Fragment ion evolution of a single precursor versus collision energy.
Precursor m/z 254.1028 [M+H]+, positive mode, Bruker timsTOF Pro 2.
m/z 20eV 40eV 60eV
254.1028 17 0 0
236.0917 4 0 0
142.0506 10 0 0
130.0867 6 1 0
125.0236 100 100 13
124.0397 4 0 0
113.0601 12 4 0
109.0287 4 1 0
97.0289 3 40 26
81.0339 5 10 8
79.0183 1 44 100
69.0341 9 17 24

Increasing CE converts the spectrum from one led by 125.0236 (C6H5O3+) to one led by 79.0183 (C5H3O+).
Fragment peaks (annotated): 142.0506 C6H8NO3+; 125.0236 C6H5O3+; 113.0601 C6H9O2+; 97.0289 C5H5O2+; 79.0183 C5H3O+; 69.0341 C4H5O+
Formula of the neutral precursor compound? C12H15NO5
Structure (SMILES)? O=C(CC1CCOC1)NCc1ccc(C(=O)O)o1
